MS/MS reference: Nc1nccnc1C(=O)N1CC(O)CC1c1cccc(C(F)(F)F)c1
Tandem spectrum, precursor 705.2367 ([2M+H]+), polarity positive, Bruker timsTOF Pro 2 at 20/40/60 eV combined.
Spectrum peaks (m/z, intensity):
strong (>30%): 353.1218
medium (5-30%): 94.0402 96.0560 122.0351 181.0715
weak (<5%): 124.0499
CCS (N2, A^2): 248.1
